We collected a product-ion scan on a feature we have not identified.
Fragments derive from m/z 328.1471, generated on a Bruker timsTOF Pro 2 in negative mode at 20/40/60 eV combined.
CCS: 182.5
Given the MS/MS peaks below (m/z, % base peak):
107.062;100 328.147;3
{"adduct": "[M-H]-", "precursor_ion": "C18H19FN3O2-", "fragments": "107.062 C6H7N2-", "formula": "C18H20FN3O2", "rdbe": "10", "groups": "urea; benzene ring; pyridine; aryl fluoride", "smiles": "Cc1cc(NC(=O)NCC2CCOC2c2ccc(F)cc2)ccn1"}
